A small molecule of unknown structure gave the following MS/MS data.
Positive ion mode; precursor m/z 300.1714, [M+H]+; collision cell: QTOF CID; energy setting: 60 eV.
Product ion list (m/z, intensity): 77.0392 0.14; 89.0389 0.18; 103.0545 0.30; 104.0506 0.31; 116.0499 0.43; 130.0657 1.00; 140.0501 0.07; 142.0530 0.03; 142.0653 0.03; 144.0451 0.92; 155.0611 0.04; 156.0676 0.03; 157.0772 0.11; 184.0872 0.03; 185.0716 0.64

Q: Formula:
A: C17H21N3O2
Q: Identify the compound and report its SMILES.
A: Cc1[nH]c(-c2ccccc2)nc1C(=O)N1CCOCCC1C
Q: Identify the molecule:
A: 5-methyl-4-(5-methyl-2-phenyl-1H-imidazole-4-carbonyl)-1,4-oxazepane
